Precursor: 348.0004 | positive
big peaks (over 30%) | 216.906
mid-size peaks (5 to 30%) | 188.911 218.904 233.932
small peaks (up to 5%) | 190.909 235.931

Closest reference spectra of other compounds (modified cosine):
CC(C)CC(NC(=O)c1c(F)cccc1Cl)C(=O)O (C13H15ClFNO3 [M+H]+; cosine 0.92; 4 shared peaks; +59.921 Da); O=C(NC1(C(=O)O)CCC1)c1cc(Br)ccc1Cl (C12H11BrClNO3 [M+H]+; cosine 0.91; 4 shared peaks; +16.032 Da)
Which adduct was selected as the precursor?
[M+H]+
Best-fit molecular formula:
C13H15BrClNO3
Canonical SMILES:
CCOC(=O)CC(C)NC(=O)c1cccc(Br)c1Cl
Instrument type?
Bruker timsTOF Pro 2
Energy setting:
40 eV
CCS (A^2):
167.3
